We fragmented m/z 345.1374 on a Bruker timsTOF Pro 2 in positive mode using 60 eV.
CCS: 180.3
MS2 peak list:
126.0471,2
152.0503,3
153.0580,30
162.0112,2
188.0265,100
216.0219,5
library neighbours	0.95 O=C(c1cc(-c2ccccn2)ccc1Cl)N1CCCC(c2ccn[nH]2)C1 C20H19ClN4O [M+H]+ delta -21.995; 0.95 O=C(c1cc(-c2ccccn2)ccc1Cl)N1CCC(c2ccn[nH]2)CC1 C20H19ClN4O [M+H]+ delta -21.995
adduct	[M+H]+
candidate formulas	C19H21ClN2O2 (+2.8 ppm), C13H28O6S2 (-7.6 ppm), C14H23F3O4S (+9.3 ppm); 72 CHNOPSFCl formulas within 10 ppm
formula	C19H21ClN2O2
fragments	216.0219 C12H7ClNO+, 188.0265 C11H7ClN+, 153.0580 C11H7N+
smiles	C1CN(C(=O)c2cc(-c3ccccn3)ccc2Cl)C(CC)(CO)C1
name	{1-[2-chloro-5-(pyridin-2-yl)benzoyl]-2-ethylpyrrolidin-2-yl}methanol
